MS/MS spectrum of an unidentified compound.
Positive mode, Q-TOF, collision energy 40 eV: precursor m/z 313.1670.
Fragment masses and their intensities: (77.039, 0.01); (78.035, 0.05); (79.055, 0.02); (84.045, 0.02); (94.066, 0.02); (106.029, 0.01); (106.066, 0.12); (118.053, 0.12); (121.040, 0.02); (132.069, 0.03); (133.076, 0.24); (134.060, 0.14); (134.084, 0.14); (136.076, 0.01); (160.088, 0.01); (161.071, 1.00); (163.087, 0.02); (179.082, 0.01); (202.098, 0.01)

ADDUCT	[M+H]+
NEUTRAL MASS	312.1586
PRECURSOR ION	C17H21N4O2+
FRAGMENTS	161.071 C9H9N2O+, 134.084 C8H10N2+, 134.060 C8H8NO+, 133.076 C8H9N2+, 132.069 C8H8N2+, 118.053 C7H6N2+, 106.066 C7H8N+, 78.035 C5H4N+
FORMULA	C17H20N4O2
RDBE	10
GROUPS	amide, aniline nitrogen, pyridine, pyrrolidine
SMILES	Cc1cc(C2CCCN2C(=O)c2ccc(NC3CC3)nc2)on1
